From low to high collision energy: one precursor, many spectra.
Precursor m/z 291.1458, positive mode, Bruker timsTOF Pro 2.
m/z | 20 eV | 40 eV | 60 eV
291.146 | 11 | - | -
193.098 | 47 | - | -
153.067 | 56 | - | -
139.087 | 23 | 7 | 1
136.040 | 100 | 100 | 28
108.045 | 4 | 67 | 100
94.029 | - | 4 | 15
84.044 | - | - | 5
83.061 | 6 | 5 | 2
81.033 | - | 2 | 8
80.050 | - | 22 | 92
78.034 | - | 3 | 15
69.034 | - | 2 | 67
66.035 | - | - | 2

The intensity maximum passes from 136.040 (C7H6NO2+) at low energy to 108.045 (C6H6NO+) at high energy.
Adduct:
[M+H]+
What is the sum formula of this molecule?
C14H18N4O3
Structure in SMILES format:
CCc1nc(C(C)(C)NC(=O)c2ncoc2C2CC2)no1
Record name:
5-cyclopropyl-N-[2-(5-ethyl-1,2,4-oxadiazol-3-yl)propan-2-yl]-1,3-oxazole-4-carboxamide
